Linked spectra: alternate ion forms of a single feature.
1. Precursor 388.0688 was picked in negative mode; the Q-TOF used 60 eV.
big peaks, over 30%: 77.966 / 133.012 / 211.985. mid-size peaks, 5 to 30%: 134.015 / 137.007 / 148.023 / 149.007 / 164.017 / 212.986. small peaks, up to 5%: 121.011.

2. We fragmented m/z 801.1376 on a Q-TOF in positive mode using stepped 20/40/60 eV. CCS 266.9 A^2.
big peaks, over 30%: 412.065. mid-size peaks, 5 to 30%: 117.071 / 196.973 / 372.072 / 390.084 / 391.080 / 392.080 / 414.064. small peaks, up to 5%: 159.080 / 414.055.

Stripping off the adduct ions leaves 389.0761 from 388.0688 as [M-H]-, 389.0742 from 801.1376 as [2M+Na]+.
Elemental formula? C19H19NO4S2
Can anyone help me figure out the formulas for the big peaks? from the [2M+Na]+ precursor, 412.065 C19H19NNaO4S2+; 159.080 C11H11O+; 117.071 C9H9+
Structure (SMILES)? O=C(O)CCC(Cc1ccccc1)NS(=O)(=O)c1csc2ccccc12
Compound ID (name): 4-(1-benzothiophene-3-sulfonamido)-5-phenylpentanoic acid
